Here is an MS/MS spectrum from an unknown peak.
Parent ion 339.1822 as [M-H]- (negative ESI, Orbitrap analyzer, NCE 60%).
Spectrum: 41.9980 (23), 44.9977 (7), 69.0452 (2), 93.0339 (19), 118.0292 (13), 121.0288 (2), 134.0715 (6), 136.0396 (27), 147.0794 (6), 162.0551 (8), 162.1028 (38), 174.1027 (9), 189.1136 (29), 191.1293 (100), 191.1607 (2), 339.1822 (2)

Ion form [M-H]-; neutral M computed as 339.1822 + 1.0073 = 340.1895.
The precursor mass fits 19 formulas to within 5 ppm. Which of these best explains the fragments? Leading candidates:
C9H22F2N10O2 -0.1 ppm, 67%
C19H24N4O2 -1.3 ppm, 99%
C12H21FN10O +3.2 ppm, 84%
C16H25FN4O3 -4.7 ppm, 99%
Fragment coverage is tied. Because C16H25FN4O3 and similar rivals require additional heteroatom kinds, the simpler C19H24N4O2 is chosen (-1.3 ppm; RDBE 10).
Formulas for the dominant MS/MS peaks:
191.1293 C10H15N4-, loss of C9H8O2
189.1136 C10H13N4-, loss of C9H10O2
174.1027 C10H12N3-, loss of C9H11NO2
162.1028 C9H12N3-, loss of C10H11NO2
162.0551 C9H8NO2-, loss of C10H15N3
136.0396 C7H6NO2-, loss of C12H17N3
118.0292 C7H4NO-, loss of C12H19N3O
93.0339 C6H5O-, loss of C13H18N4O
41.9980 CNO-, loss of C18H23N3O; cyanate
Possible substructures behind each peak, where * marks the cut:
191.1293 *N1CCC(c2nc(C3CC3)n[nH]2)CC1
189.1136 *N1CCC(c2nc(C3CC3)n[nH]2)CC1
174.1027 *CCC(CC*)c1nc(C2CC2)n[nH]1
162.0551 *N(*)C(=O)c1ccccc1OCC
Record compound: 4-(5-CYCLOPROPYL-4H-1,2,4-TRIAZOL-3-YL)-1-(2-ETHOXYBENZOYL)PIPERIDINE [C19H24N4O2] CCOc1ccccc1C(=O)N1CCC(c2nc(C3CC3)n[nH]2)CC1
